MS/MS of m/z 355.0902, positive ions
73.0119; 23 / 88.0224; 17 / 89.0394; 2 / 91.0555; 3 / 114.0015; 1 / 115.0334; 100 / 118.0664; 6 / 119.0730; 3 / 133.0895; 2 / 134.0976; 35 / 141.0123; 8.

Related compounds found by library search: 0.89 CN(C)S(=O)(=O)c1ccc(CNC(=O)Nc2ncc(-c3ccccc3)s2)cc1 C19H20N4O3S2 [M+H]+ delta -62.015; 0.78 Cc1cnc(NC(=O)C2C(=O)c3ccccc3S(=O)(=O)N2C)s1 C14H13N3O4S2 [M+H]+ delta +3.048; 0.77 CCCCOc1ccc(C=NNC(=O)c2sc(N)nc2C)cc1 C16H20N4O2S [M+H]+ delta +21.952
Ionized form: [M+H]+
Candidate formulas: C12H19ClN2O8 (-0.2 ppm), C10H19Cl2F3N4O2 (-2.2 ppm), C14H18N4O3S2 (+2.5 ppm), C21H19ClOS (-4.5 ppm), C15H11FN8S (+5.0 ppm); 127 CHNOPSFCl formulas within 10 ppm
Best-fit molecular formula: C14H18N4O3S2
Looking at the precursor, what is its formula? C14H19N4O3S2+
Diagnostic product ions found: 91.0555 = benzyl/tropylium
Substructures: sulfonamide, urea, benzene ring, thiazole
Suggested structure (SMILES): Cc1cnc(NC(=O)NCc2ccc(S(=O)(=O)N(C)C)cc2)s1
MS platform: Bruker timsTOF Pro 2
Energy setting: 60 eV
CCS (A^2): 176.8
